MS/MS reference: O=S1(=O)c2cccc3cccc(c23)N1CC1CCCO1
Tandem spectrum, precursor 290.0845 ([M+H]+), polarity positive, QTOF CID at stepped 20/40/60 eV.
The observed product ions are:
strong (>30%): 127.0551 [C10H7+] 218.0272 [C11H8NO2S+] 85.0651 [C5H9O+] 115.0550 206.0275 [C10H8NO2S+] 142.0658 [C10H8N+] 154.0660 [C11H8N+]
medium (5-30%): 290.0843 [C15H16NO3S+]
